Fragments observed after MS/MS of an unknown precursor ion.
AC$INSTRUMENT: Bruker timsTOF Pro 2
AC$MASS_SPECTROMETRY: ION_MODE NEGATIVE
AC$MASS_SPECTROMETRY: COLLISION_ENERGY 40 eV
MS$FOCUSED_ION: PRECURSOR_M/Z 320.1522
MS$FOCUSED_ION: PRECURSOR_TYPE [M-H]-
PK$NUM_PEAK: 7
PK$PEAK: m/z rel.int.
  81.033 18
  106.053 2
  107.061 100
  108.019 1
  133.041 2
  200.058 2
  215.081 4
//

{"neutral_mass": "321.1590", "precursor_ion": "C18H18N5O-", "formula": "C18H19N5O", "smiles": "CC(c1ccccc1)n1cc(NC(=O)c2c[nH]nc2C2CC2)cn1", "name": "3-cyclopropyl-N-[1-(1-phenylethyl)-1H-pyrazol-4-yl]-1H-pyrazole-4-carboxamide"}
